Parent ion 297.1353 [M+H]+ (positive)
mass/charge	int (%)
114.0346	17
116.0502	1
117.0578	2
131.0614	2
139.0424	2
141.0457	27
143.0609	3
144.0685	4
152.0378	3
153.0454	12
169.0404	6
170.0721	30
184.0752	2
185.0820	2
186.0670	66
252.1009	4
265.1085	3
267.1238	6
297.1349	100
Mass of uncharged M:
296.1273
Formulas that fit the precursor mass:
C16H16N4O2 (+2.4 ppm), C11H22FN2O4P (-7.1 ppm), C10H21ClN4O4 (+9.8 ppm); 29 CHNOPSFCl formulas within 10 ppm
Anyone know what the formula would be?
C16H16N4O2
For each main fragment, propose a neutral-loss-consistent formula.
267.1238 C15H15N4O+; 170.0721 C10H8N3+; 141.0457 C9H5N2+
Neutral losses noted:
CH2O (formaldehyde) to 267.1238
Resolved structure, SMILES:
COCC1(c2nc(-c3cc(N)nc4ccccc34)no2)CC1
Name:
4-{5-[1-(methoxymethyl)cyclopropyl]-1,2,4-oxadiazol-3-yl}quinolin-2-amine
MS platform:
Bruker timsTOF Pro 2
Energy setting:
20/40/60 eV combined
Collision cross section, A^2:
174.8
